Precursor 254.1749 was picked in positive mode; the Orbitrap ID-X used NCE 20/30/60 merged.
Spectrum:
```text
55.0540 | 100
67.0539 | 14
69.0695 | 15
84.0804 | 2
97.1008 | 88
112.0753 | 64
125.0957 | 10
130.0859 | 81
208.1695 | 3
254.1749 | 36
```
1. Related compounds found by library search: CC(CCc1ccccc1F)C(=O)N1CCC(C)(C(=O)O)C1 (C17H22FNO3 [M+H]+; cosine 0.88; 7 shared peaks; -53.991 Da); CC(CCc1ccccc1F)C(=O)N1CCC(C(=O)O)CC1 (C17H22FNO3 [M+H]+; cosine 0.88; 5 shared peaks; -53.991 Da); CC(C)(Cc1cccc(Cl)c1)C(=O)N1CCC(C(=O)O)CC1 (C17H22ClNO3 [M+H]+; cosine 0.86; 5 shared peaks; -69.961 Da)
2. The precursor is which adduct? [M+H]+
3. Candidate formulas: C12H25F2NS (+0.2 ppm), C14H23NO3 (-0.7 ppm), C9H24ClN5O (+2.7 ppm), C7H23N7OS (-3.4 ppm), C8H24N5O2P (+3.4 ppm)
4. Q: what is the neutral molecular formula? C14H23NO3
5. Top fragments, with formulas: 130.0859 C6H12NO2+, 125.0957 C8H13O+, 112.0753 C6H10NO+, 97.1008 C7H13+, 69.0695 C5H9+, 67.0539 C5H7+, 55.0540 C4H7+
6. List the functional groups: carboxylic acid, amide
7. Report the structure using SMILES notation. O=C(O)C1CCC(NC(=O)C2CCCCCC2)C1
